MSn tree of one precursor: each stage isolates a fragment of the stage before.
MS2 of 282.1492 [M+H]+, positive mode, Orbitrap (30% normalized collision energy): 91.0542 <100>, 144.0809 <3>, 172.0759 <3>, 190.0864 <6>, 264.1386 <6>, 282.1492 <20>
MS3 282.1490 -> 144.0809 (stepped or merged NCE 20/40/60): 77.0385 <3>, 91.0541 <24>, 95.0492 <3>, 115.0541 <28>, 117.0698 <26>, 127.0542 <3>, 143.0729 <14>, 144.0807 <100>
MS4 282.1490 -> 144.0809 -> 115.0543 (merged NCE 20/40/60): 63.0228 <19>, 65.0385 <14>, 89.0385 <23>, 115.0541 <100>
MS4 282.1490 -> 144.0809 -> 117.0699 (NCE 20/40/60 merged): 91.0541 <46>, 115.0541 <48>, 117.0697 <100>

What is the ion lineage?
C18H20NO2+ -(C8H10O2)-> C10H10N+ -(CH3N)-> C9H7+
C18H20NO2+ -(C8H10O2)-> C10H10N+ -(CHN)-> C9H9+
formula: C18H19NO2
smiles: c1ccccc1C1CN(Cc2ccccc2)CC1C(=O)O
